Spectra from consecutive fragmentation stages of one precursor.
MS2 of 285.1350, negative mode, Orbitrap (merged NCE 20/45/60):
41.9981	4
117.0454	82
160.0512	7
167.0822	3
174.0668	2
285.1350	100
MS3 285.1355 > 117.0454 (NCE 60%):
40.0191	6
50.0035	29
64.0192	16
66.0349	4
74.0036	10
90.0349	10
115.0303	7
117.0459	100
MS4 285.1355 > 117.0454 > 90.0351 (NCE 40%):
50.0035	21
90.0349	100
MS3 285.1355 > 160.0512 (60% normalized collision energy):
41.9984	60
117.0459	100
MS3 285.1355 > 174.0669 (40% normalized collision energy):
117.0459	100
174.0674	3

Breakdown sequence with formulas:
C15H17N4O2- -(C8H12N2O2)-> C7H5N2- -(CHN)-> C6H4N-
C15H17N4O2- -(C7H11NO)-> C8H6N3O-
C15H17N4O2- -(C6H9NO)-> C9H8N3O-
Question: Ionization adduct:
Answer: [M-H]-
Question: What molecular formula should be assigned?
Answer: C15H18N4O2
Question: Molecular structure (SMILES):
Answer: CNC(=O)C1CCCC1NC(=O)c1ccc2[nH]ccc2n1
